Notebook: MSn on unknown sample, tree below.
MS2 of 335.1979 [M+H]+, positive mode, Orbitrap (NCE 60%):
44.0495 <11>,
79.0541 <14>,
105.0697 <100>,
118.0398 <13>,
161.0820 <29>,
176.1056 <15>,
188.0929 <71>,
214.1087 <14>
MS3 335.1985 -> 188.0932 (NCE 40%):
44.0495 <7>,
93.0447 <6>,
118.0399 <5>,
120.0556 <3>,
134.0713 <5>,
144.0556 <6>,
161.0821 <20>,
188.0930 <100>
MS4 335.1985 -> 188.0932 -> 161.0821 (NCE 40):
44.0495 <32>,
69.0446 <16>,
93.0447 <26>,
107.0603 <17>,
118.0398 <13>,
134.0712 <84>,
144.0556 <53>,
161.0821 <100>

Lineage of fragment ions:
C19H23N6+ -(C10H13N)-> C9H10N5+ -(CHN)-> C8H9N4+
{"formula": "C19H22N6", "smiles": "c1ccc(CCN2CCN(c3cc(-n4ccnc4)ncn3)CC2)cc1"}
